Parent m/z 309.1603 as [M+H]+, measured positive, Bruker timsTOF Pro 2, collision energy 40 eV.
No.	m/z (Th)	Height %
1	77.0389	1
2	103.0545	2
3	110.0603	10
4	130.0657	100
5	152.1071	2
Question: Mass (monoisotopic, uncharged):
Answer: 308.1525
Question: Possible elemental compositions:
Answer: C19H20N2O2 (+1.8 ppm), C16H21FN2O3 (-1.9 ppm), C9H18F2N8O2 (+3.1 ppm), C14H26FO4P (-7.3 ppm), C12H25FN4S2 (+8.3 ppm); 27 CHNOPSFCl formulas within 10 ppm
Question: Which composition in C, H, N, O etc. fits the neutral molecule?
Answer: C19H20N2O2
Question: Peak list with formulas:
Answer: 130.0657 C9H8N+, 110.0603 C6H8NO+
Question: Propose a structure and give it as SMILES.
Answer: CCCOc1ccccc1NC(=O)Cc1c[nH]c2ccccc12
Question: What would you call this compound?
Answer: 2-(1H-indol-3-yl)-N-(2-propoxyphenyl)acetamide
